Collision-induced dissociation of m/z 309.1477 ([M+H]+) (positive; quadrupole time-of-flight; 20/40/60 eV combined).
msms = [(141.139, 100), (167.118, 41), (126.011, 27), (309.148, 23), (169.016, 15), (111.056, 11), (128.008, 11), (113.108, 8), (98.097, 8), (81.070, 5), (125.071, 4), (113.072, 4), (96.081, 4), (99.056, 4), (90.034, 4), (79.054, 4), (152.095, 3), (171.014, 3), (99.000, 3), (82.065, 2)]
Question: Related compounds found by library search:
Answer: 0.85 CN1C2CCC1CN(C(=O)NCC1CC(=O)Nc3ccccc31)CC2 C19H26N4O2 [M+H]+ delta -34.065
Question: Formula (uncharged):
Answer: C15H21ClN4O
Question: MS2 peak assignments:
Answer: 167.118 C9H15N2O+; 141.139 C8H17N2+; 126.011 C6H5ClN+
Question: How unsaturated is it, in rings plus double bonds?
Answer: 7
Question: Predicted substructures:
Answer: tertiary amine, urea, pyridine, pyrrolidine, aryl chloride
Question: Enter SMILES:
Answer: CN1C2CCC1CN(C(=O)NCc1ccc(Cl)cn1)CC2
